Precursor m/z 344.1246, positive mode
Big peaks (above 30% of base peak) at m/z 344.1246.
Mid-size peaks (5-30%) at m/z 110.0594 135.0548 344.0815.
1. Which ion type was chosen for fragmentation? [M+Na]+
2. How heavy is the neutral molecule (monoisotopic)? 321.1365
3. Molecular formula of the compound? C20H19NO3
4. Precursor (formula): C20H19NNaO3+
5. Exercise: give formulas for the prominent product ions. 110.0594 C6H8NO+
6. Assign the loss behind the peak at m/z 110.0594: C14H11NaO2
7. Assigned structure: COCCOc1ccccc1C(=O)Nc1cccc2ccccc12
8. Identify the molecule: 2-(2-methoxyethoxy)-N-(1-naphthyl)benzamide
9. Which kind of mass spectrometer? Orbitrap ID-X
10. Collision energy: stepped or merged NCE 20/30/60
